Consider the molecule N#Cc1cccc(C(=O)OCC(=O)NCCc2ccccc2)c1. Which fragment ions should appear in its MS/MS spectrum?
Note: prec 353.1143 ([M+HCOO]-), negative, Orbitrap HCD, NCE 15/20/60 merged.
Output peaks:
307.1090 / 24 <C18H15N2O3->
204.0662 / 5 <C11H10NO3->
160.0400 / 2 <C9H6NO2->
146.0243 / 75 <C8H4NO2->
102.0343 / 47 <C7H4N->
44.9977 / 100 <CHO2->
